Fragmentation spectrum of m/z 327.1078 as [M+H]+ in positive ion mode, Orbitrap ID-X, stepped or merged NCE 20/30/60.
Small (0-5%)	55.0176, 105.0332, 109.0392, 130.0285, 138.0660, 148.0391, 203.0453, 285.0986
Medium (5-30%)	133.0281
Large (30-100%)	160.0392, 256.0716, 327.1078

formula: C16H14N4O4
smiles: CC(=O)N1CC(c2nc(CN3C(=O)c4ccccc4C3=O)no2)C1
